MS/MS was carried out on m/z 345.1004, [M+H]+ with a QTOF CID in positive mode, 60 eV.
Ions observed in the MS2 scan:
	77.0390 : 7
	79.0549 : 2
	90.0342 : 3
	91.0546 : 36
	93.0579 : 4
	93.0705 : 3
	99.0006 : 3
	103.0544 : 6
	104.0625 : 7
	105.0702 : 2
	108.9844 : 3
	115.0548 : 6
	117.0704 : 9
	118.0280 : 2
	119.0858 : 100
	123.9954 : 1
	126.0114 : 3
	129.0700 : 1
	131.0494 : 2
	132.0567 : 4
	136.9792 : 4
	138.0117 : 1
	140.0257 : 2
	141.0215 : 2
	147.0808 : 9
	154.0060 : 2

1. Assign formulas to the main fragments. 119.0858 C9H11+, 117.0704 C9H9+, 91.0546 C7H7+
2. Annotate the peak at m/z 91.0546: C7H7+
3. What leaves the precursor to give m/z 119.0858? C9H7ClN2O3
4. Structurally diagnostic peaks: 91.0546 = benzyl/tropylium, 77.0390 = phenyl
5. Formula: C18H17ClN2O3
6. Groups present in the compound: amide, benzene ring, aryl chloride
7. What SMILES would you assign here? Cc1cc2c(cc1C)C(C(=O)Nc1cc(C(N)=O)ccc1Cl)CO2
